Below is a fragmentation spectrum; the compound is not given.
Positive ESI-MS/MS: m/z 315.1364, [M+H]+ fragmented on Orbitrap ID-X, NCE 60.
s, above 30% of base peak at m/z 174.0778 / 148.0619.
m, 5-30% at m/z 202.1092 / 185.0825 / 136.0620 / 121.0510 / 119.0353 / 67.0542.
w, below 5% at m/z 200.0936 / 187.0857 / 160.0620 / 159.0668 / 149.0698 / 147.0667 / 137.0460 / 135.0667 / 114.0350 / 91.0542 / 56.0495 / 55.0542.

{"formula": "C15H15FN6O", "smiles": "Fc1ccc(OCC2CCN(c3ncnc4nc[nH]c34)C2)nc1"}
